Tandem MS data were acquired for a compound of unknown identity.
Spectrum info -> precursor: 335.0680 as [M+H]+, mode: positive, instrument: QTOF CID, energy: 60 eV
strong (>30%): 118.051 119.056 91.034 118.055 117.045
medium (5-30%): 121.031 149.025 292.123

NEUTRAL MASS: 334.0599
PRECURSOR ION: C13H14F3N2O3S+
FRAGMENTS: 91.034 C4H5F2+
FORMULA: C13H13F3N2O3S
RDBE: 7
GROUPS: benzene ring, trifluoromethyl
SMILES: CC(Cc1nc(-c2ccc(S(C)(=O)=O)cc2)no1)C(F)(F)F
NAME: 3-(4-methanesulfonylphenyl)-5-(3,3,3-trifluoro-2-methylpropyl)-1,2,4-oxadiazole
